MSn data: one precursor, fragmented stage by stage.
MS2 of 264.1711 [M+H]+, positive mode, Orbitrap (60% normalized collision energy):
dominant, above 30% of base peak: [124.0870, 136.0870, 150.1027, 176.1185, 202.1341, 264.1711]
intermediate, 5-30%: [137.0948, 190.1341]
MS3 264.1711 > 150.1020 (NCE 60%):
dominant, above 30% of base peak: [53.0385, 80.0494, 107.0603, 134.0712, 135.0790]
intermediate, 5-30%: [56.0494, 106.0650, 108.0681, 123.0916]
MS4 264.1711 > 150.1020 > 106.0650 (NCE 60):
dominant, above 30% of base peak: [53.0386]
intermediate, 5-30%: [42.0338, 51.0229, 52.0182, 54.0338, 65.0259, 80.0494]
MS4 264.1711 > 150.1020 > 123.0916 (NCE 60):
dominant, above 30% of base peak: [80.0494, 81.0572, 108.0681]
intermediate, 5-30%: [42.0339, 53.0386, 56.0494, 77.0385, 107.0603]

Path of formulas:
C14H22N3O2+ -(C6H10O2)-> C8H12N3+ -(CH4N2)-> C7H8N+
C14H22N3O2+ -(C6H10O2)-> C8H12N3+ -(CHN)-> C7H11N2+
Formula	C14H21N3O2
Smiles	CCc1cc(N2CCCC(CCC(=O)O)C2)ncn1
